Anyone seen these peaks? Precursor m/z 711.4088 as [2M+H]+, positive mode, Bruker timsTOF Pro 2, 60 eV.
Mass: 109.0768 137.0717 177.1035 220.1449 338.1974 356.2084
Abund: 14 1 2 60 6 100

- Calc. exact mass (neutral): 355.2008
- Elemental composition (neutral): C19H25N5O2
- Assign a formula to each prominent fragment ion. 356.2084 C19H26N5O2+; 338.1974 C19H24N5O+; 220.1449 C12H18N3O+; 109.0768 C6H9N2+
- Molecular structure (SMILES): Cc1n[nH]c(C)c1CC(=O)N1CC2CCCC2(c2nnc(C3CC3)o2)C1
